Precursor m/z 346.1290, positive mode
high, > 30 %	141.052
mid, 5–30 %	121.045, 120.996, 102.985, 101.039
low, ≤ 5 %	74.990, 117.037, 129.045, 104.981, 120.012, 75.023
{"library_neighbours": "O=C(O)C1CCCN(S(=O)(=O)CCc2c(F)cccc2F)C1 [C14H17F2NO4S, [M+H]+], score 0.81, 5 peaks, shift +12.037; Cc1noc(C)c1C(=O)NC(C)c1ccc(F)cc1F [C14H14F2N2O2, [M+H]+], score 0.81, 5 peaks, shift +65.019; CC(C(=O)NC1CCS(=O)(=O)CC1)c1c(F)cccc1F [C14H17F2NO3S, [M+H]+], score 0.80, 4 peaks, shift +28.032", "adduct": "[M+H]+", "neutral_mass": "345.1210", "formula": "C16H21F2NO3S", "smiles": "C1CCCC1S(=O)(=O)CCC(=O)NC(C)c1ccc(F)cc1F", "instrument": "Bruker timsTOF Pro 2", "collision_energy": "40 eV", "ccs": "181.7"}
